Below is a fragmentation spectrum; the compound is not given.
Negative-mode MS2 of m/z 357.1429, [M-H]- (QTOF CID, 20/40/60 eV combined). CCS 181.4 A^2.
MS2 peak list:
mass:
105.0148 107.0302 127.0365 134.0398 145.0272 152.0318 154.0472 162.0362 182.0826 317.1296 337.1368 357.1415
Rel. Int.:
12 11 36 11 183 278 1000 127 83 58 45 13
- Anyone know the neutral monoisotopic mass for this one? 358.1504
- Main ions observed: 154.0472 C8H6F2N-, 152.0318 C8H4F2N-, 145.0272 C7H4F3-
- m/z 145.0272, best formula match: C7H4F3-
- Assign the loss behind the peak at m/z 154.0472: C9H14FNO3
- State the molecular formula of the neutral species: C17H21F3N2O3
- DBE: 7
- What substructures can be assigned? amide; lactam; methoxy; benzene ring; aryl fluoride
- What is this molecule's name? 2-(3-methoxy-2-oxoazepan-1-yl)-N-[2-(2,3,4-trifluorophenyl)ethyl]acetamide
- Suggested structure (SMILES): COC1CCCCN(CC(=O)NCCc2ccc(F)c(F)c2F)C1=O
